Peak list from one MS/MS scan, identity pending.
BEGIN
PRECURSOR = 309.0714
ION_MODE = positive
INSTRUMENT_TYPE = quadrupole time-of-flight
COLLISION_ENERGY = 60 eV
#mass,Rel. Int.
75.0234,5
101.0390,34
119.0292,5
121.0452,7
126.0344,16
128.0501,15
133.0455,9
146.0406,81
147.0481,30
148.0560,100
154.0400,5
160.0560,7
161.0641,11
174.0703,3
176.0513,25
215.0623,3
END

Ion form [M+H]+; neutral M computed as 309.0714 - 1.0073 = 308.0641.
78 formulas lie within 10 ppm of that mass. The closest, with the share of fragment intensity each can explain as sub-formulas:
C14H11ClF2N4 +0.3 ppm, 100%
C12H7F3N6O +2.5 ppm, 100%
C14H13FN2O3S +3.4 ppm, 100%
C12H10F2N6S -4.7 ppm, 100%
Both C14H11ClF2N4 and C14H13FN2O3S rationalize the MS/MS pattern to the same extent, and the correct formula is C14H13FN2O3S (+3.4 ppm, RDBE 9).
Assign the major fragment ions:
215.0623 C12H8FN2O+, loss of C2H6O2S
176.0513 C10H7FNO+, loss of C4H7NO2S
148.0560 C9H7FN+, loss of C5H7NO3S
146.0406 C9H5FN+, loss of C5H9NO3S
126.0344 C9H4N+, loss of C5H10FNO3S
Spectrum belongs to 4-(6-fluoroquinoline-3-carbonyl)-1lambda6-thiomorpholine-1,1-dione (C14H13FN2O3S); structure given as O=C(c1cnc2ccc(F)cc2c1)N1CCS(=O)(=O)CC1.
